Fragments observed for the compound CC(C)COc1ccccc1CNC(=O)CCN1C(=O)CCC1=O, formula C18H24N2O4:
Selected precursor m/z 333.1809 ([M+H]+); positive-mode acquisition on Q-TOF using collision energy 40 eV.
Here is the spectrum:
- big peaks (over 30%): 107.0499	121.0654
- mid-size peaks (5 to 30%): 77.0389	79.0545	91.0547	109.0656	154.0504	163.1125
- small peaks (up to 5%): 126.0554	135.0808
